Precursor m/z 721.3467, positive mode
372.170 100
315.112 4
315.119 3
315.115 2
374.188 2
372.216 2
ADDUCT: [2M+Na]+
FORMULA: C21H23N3O2
PRECURSOR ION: C42H46N6NaO4+
SMILES: O=C(Nc1cccc(C(=O)N2CC(Cc3ccccc3)C2)c1)NC1CC1
INSTRUMENT: Bruker timsTOF Pro 2
COLLISION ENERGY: 60 eV
CCS: 281.8
